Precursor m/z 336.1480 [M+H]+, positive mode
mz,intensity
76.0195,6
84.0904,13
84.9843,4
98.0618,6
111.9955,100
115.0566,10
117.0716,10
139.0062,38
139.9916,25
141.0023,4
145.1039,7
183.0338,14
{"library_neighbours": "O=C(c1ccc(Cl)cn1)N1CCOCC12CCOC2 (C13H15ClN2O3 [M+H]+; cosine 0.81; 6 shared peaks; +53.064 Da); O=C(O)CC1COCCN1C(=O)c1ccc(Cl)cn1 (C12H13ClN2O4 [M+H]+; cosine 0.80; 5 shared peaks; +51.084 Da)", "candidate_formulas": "C17H22ClN3O2 (+2.0 ppm), C16H22N3O3P (+2.5 ppm), C12H22ClF4N3O (+5.9 ppm), C13H26N3O3PS (-7.5 ppm); 47 CHNOPSFCl formulas within 10 ppm", "formula": "C17H22ClN3O2", "fragments": "183.0338 C8H8ClN2O+, 139.9916 C6H3ClNO+, 139.0062 C6H4ClN2+, 111.9955 C5H3ClN+, 98.0618 C5H8NO+, 76.0195 C5H2N+", "groups": "amide; pyridine; piperazine; aryl chloride", "smiles": "O=C(c1ccc(Cl)cn1)N1CCN(C(=O)C2CCCCC2)CC1", "instrument": "Bruker timsTOF Pro 2", "collision_energy": "60 eV", "ccs": "178.3"}
